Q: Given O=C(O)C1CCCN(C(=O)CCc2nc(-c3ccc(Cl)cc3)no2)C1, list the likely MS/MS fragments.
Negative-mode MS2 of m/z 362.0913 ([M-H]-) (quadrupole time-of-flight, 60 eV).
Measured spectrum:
82.065	3
96.007	5
128.072	100
170.047	6
192.011	7
CCS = 199.8
